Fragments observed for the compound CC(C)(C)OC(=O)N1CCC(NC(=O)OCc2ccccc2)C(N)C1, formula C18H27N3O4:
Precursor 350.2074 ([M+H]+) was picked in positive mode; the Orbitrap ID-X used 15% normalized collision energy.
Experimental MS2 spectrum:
         m/z    Rel. Int.
     294.145          100
     250.155           14
      91.054           10
     350.207           10
